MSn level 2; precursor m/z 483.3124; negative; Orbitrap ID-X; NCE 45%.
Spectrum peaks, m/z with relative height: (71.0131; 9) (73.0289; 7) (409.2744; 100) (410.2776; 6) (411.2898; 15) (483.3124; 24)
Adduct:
[M-H]-
Neutral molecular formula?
C30H44O5
Exercise: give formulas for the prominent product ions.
411.2898 C27H39O3-, 409.2744 C27H37O3-, 73.0289 C3H5O2-, 71.0131 C3H3O2-
What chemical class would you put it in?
Lipids and lipid-like molecules > Prenol lipids
Biosynthetic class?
Terpenoids / Triterpenoids
SMILES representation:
C=C(C)C1CC=C2C(=CCC3(C)C(C(CCC=C(C)C)C(=O)O)C(O)CC23C)C1(C)CCC(=O)O
Exam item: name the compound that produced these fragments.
Poricoic acid B
Which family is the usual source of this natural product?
Polyporaceae
